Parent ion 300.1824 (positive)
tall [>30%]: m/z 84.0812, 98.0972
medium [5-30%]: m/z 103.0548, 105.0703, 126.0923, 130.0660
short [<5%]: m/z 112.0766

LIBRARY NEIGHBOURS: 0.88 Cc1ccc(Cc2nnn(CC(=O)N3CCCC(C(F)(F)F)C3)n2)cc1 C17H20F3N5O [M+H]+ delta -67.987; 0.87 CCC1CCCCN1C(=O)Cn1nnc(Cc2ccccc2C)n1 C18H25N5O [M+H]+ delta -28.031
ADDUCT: [M+H]+
CANDIDATE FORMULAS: C16H21N5O (+1.7 ppm), C12H26FNO6 (+2.4 ppm), C14H26N3O2P (-3.8 ppm); 17 CHNOPSFCl formulas within 10 ppm
FORMULA: C16H21N5O
FRAGMENTS: 126.0923 C7H12NO+, 105.0703 C8H9+, 103.0548 C8H7+, 98.0972 C6H12N+, 84.0812 C5H10N+
DIAGNOSTIC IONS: 84.0812 = tetrahydropyridinium (piperidine type)
SMILES: O=C(Cn1nnc(Cc2ccccc2C)n1)N1CCCCC1
INSTRUMENT: Bruker timsTOF Pro 2
COLLISION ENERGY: 40 eV
CCS: 176.0
